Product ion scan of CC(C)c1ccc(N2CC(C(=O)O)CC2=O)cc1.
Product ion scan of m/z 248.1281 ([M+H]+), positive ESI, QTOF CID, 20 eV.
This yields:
106.0656 = 21, 148.1129 = 13, 160.0761 = 5,
188.0714 = 3, 206.0819 = 100, 248.1288 = 53
